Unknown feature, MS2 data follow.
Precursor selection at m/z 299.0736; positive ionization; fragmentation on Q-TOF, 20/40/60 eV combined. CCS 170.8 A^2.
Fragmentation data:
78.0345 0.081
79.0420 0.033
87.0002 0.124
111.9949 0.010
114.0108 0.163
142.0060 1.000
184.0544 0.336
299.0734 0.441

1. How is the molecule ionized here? [M+H]+
2. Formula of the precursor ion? C12H16ClN4OS+
3. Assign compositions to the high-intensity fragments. 184.0544 C7H10N3OS+; 142.0060 C6H5ClNO+; 114.0108 C5H5ClN+; 79.0420 C5H5N+; 78.0345 C5H4N+
4. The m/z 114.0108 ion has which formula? C5H5ClN+
5. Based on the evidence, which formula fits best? C12H15ClN4OS
6. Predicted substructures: amide; aryl chloride
7. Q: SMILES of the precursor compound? c1c(Cl)cn(C)c1C(=O)Nc1nnc(CC(C)C)s1
8. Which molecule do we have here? 4-chloro-1-methyl-N-[5-(2-methylpropyl)-1,3,4-thiadiazol-2-yl]-1H-pyrrole-2-carboxamide
